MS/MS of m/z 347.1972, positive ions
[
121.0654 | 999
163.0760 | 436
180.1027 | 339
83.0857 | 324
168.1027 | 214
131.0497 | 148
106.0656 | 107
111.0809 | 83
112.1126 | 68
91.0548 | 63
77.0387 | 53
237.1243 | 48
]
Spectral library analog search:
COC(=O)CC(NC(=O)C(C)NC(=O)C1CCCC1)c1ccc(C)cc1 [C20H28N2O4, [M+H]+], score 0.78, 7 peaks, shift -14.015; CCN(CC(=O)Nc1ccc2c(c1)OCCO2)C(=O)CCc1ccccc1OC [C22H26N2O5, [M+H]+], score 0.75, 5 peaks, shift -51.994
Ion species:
[M+H]+
Monoisotopic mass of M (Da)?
346.1893
Candidate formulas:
C12H26N8O2S (-0.1 ppm), C19H26N2O4 (+1.9 ppm), C16H30ClF3O2 (+3.7 ppm), C13H28F2N2O6 (-4.7 ppm); 38 CHNOPSFCl formulas within 10 ppm
So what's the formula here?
C19H26N2O4
Fragment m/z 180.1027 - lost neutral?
C9H13NO2
2D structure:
COC(=O)CC(NC(=O)CNC(=O)C1CCCCC1)c1ccccc1
MS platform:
Bruker timsTOF Pro 2
Energy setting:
20/40/60 eV combined
CCS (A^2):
190.0
